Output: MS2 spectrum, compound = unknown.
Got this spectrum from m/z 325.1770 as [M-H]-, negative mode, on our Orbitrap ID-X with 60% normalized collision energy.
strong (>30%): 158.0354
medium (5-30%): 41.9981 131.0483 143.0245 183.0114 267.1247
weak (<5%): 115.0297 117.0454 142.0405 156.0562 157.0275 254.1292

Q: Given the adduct [M-H]-, what is the neutral mass? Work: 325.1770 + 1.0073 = 326.1843 Da.
Note: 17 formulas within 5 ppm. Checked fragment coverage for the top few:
C17H22N6O -3.8 ppm, 96%
C17H27FN2OS +4.5 ppm, 12%
C9H24ClFN10 -4.7 ppm, 81%
m/z 41.9981 cannot arise from C9H24ClFN10, but from C17H22N6O it is readily CNO-.
The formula C17H22N6O best accounts for the observed fragments, at -3.8 ppm and RDBE 10.
Assigned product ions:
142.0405 C8H4N3-, loss of C9H17N3O
117.0454 C7H5N2-, loss of C10H16N4O
115.0297 C7H3N2-, loss of C10H18N4O
41.9981 CNO-, loss of C16H21N5; cyanate
Identified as CCn1nnnc1-c1cccc(NC(=O)N2CCC(C3CC3)C2)c1 (molecular formula C17H22N6O).
Stereochemistry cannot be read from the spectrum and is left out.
